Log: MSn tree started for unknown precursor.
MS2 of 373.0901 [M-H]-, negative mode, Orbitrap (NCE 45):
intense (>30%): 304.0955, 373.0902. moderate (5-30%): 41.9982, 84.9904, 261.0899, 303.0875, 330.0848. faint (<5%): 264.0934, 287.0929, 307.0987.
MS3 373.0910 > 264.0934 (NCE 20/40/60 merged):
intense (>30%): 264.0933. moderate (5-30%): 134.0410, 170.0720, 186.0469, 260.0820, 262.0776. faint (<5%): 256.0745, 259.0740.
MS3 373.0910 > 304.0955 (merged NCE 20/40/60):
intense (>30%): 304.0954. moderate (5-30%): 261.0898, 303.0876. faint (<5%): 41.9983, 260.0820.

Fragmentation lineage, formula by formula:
C18H12F3N4O2- -(CF3)-> C17H12N4O2-
Q: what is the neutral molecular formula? C18H13F3N4O2
Classification: Diazines / Pyrimidines and pyrimidine derivatives
What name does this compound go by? GNF-2
Structural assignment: NC(=O)c1cccc(-c2cc(Nc3ccc(OC(F)(F)F)cc3)ncn2)c1
